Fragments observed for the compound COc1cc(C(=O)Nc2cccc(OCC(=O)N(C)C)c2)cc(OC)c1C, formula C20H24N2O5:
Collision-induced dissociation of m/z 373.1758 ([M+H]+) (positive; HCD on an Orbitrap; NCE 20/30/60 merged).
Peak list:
peak_mz	I(rel) [%]	label
58.0651	32.7	C3H8N+
86.0600	9.3	C4H8NO+
91.0541	26.0	C7H7+
109.0648	11.1	C7H9O+
123.0804	22.5	C8H11O+
136.0520	10.5	C8H8O2+
153.0910	12.3	C9H13O2+
169.0861	21.0
179.0704	100.0	C10H11O3+
221.0924	9.6	C11H13N2O3+
355.1650	16.1	C20H23N2O4+
373.1757	36.4	C20H25N2O5+
